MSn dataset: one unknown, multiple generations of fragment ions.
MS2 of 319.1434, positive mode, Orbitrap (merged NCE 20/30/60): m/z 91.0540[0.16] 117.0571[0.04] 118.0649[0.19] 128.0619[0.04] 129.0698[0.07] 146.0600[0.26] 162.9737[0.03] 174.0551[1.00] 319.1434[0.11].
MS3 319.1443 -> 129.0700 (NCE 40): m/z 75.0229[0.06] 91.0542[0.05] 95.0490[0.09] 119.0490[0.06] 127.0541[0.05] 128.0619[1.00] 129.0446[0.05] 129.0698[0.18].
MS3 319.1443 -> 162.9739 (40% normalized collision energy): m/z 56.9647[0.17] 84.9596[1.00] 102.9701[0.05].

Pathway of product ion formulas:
C20H19N2O2+ -(C10H10N2O2)-> C10H9+
Adduct: [M+H]+
Formula: C20H18N2O2
Smiles: COc1c(C(=O)N2CC=C(c3ccccc3)C2)[nH]c2ccccc12
